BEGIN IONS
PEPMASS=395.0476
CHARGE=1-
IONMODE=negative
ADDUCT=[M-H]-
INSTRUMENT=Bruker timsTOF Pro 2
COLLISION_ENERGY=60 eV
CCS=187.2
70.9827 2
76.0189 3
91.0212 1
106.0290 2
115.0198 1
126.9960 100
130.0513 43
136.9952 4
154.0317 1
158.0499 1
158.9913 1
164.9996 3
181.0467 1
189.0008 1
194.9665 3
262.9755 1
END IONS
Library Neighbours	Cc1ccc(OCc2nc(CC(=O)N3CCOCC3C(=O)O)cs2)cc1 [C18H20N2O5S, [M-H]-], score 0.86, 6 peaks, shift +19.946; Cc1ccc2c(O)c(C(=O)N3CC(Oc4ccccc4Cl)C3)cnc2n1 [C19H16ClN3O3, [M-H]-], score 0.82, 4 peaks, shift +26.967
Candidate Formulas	C17H17ClN2O5S (+0.5 ppm), C13H21ClF3O4PS (+2.5 ppm), C12H11F3N4O8 (+5.0 ppm), C28H9FO2 (-9.5 ppm); 232 CHNOPSFCl formulas within 10 ppm
Formula	C17H17ClN2O5S
Smiles	O=C(O)C1COCCN1C(=O)Cc1csc(COc2ccc(Cl)cc2)n1
